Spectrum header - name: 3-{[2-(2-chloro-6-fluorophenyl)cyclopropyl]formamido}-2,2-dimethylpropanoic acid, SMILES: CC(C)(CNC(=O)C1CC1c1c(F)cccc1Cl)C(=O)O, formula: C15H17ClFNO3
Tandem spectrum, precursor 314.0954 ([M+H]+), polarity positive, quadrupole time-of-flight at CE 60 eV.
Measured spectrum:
107.0304	48 = C7H4F+
133.0456	902 = C9H6F+
134.0535	1000 = C9H7F+
143.0066	616 = C7H5ClF+
149.0162	73
162.0483	82
167.0068	30 = C9H5ClF+
169.0220	40 = C9H7ClF+
CCS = 168.6
